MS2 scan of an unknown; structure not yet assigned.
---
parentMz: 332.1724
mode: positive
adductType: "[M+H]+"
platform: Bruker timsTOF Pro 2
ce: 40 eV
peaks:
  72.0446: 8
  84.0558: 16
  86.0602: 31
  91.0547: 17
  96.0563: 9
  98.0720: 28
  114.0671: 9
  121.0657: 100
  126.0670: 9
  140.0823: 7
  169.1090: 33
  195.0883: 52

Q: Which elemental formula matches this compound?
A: C16H21N5O3
Q: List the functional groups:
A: methoxy; urea; benzene ring; morpholine
Q: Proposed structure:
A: COc1cccc(CNC(=O)N2CCOC(c3nncn3C)C2)c1
Q: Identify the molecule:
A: N-[(3-methoxyphenyl)methyl]-2-(4-methyl-4H-1,2,4-triazol-3-yl)morpholine-4-carboxamide
